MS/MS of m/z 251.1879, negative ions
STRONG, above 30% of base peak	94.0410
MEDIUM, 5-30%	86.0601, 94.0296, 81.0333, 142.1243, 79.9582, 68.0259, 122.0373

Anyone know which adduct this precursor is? [M-H]-. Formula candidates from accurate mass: C13H24N4O (+0.7 ppm), C10H25FN4O2 (-3.9 ppm). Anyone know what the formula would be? C13H24N4O. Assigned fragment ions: 142.1243 C8H16NO-, 122.0373 C5H4N3O-, 94.0410 C4H4N3-, 86.0601 C4H8NO-, 81.0333 C5H5O-, 68.0259 C2H2N3-. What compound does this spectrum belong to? N-ethyl-N-(2-ethylbutyl)-3-(1H-1,2,3-triazol-4-yl)propanamide. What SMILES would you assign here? CCC(CC)CN(CC)C(=O)CCc1c[nH]nn1. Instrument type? Bruker timsTOF Pro 2. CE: 60 eV. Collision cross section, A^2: 163.7.
